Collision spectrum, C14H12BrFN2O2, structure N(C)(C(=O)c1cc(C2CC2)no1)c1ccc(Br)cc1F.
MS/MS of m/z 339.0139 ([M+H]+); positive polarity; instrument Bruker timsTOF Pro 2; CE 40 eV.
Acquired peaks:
- high (>30%): 201.9669 [C7H6BrFN+]
- mid (5-30%): 108.0449 [C6H6NO+],213.9658 [C8H6BrFN+],229.9623 [C8H6BrFNO+],80.0498 [C5H6N+],186.9571 [C7H5BrF+],135.0477 [C8H6FN+],122.0405 [C7H5FN+],123.0485 [C7H6FN+]
- low (<5%): 214.9379 [C7H3BrFNO+],136.0391 [C7H6NO2+],154.9485 [C6H4Br+],151.0443 [C8H6FNO+],103.0416 [C7H5N+],76.0303 [C6H4+]
Collision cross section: 164.8
